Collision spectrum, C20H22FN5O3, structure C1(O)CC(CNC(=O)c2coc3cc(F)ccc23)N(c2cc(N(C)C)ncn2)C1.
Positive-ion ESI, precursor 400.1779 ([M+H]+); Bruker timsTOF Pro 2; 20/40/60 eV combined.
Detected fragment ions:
over 30%: 221.1404 400.1794 [C20H23FN5O3+]. 5 to 30%: 139.0984 163.0195 [C9H4FO2+] 163.0984 181.1090 203.1299. up to 5%: 151.0985.
